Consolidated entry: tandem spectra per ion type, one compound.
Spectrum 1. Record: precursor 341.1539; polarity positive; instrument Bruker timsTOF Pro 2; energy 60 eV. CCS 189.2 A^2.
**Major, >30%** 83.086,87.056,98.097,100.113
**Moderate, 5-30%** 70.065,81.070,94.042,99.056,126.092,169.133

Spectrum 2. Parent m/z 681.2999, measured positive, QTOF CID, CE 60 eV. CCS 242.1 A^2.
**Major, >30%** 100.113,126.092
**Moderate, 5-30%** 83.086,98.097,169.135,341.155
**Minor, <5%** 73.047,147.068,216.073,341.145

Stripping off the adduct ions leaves 340.1466 from 341.1539 as [M+H]+; 340.1463 from 681.2999 as [2M+H]+.
{"formula": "C16H24N2O4S", "fragments": "from the [M+H]+ precursor, 100.113 C6H14N+, 99.056 C4H7N2O+, 98.097 C6H12N+, 87.056 C3H7N2O+, 83.086 C6H11+", "smiles": "O=S(C)(=O)c1ccc(OCCNC(=O)N2CCCCC2C)cc1"}
